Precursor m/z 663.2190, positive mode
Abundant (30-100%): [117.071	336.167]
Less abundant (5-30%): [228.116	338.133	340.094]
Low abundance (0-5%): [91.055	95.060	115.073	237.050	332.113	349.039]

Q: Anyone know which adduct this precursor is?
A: [2M+H]+
Q: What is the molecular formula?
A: C18H18FNO2S
Q: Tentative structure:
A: c1ccc(C=CCS(=O)C(C)C(=O)Nc2ccccc2F)cc1
Q: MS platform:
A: Bruker timsTOF Pro 2
Q: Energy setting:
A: 40 eV
Q: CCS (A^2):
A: 246.1
